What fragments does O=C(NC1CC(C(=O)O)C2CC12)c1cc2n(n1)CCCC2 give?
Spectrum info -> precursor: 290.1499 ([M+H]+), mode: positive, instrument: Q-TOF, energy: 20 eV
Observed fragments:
166.098, 1.00;
149.072, 0.96;
290.151, 0.83;
272.140, 0.22;
79.055, 0.07;
97.065, 0.04;
125.060, 0.02
CCS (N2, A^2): 166.7
